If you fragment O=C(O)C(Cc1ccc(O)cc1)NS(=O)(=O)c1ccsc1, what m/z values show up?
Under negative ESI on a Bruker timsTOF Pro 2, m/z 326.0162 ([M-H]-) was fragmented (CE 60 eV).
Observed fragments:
77.965 -- 68; 82.996 -- 1000; 96.999 -- 50; 119.050 -- 102; 146.958 -- 59; 161.969 -- 177
CCS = 171.5
